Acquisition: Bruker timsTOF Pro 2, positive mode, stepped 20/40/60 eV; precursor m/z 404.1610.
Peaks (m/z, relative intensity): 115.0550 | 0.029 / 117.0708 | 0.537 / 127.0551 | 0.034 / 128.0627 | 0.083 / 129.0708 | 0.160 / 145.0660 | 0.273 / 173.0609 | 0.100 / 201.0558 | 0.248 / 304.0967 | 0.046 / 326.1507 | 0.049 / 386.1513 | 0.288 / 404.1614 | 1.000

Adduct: [M+H]+
Formula: C23H21N3O4
Smiles: O=c1cc(C(=O)Nc2c(C)n(C)n(-c3ccccc3)c2=O)oc2c(C)cc(C)cc12
